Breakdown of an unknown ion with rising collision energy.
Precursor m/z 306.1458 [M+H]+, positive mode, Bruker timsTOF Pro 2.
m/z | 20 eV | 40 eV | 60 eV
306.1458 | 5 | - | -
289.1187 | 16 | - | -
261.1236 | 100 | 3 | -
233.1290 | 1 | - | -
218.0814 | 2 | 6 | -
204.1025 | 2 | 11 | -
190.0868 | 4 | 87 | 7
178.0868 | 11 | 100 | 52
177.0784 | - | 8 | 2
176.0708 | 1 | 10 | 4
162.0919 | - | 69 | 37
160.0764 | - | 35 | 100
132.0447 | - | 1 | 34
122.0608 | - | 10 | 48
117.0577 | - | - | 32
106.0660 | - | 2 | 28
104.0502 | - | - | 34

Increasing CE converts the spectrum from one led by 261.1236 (C14H17N2O3+) to one led by 160.0764 (C10H10NO+).
What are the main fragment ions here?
289.1187 C15H17N2O4+, 261.1236 C14H17N2O3+, 204.1025 C12H14NO2+, 190.0868 C11H12NO2+, 178.0868 C10H12NO2+, 176.0708 C10H10NO2+, 162.0919 C10H12NO+, 160.0764 C10H10NO+
Give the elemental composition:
C15H19N3O4
SMILES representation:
CC(NC(=O)COc1ccc(N2CCCC2=O)cc1)C(N)=O
